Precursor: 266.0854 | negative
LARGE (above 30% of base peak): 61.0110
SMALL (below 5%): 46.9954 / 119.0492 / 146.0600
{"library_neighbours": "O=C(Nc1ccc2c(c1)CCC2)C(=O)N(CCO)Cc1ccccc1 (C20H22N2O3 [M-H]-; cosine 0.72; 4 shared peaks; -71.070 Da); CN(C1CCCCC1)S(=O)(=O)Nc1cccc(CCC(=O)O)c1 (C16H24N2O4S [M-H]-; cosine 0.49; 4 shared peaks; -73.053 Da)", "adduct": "[M-H]-", "formula": "C13H17NO3S", "smiles": "CCSCCC(NC(=O)c1ccccc1)C(=O)O", "instrument": "Orbitrap ID-X", "collision_energy": "NCE 60%"}
